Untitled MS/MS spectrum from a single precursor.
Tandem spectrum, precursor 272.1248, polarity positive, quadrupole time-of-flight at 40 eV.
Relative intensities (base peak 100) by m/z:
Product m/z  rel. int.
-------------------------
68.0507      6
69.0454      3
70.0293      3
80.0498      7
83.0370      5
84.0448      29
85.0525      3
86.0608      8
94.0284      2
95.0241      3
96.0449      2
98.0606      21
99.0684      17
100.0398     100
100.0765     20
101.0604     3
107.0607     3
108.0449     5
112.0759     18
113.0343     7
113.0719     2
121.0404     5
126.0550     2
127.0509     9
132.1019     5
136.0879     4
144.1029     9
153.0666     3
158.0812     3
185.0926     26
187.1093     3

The [M+H]+ assignment implies a neutral mass of 272.1248 - 1.0073 = 271.1175 Da.
22 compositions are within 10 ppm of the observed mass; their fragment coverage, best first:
C11H17N3O5 +2.6 ppm, 100%
C9H14FN7O2 -6.6 ppm, 100%
C10H18N5O2P -8.4 ppm, 100%
C12H13N7O -2.3 ppm, 88%
Parsimony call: C11H17N3O5 (+2.6 ppm, RDBE 5) beats C9H14FN7O2, which covers the fragments equally but needs more heteroatom kinds.
Diagnostic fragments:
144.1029 C7H14NO2+, loss of C4H4N2O3
112.0759 C6H10NO+, loss of C5H8N2O4
100.0765 C5H10NO+, loss of C6H8N2O4
100.0398 C4H6NO2+, loss of C7H12N2O3
99.0684 C5H9NO+, loss of C6H9N2O4
98.0606 C5H8NO+, loss of C6H10N2O4
84.0448 C4H6NO+, loss of C7H12N2O4
The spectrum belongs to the C11H17N3O5 compound COC1CN(C(=O)Cn2nc(C)oc2=O)CC1OC.
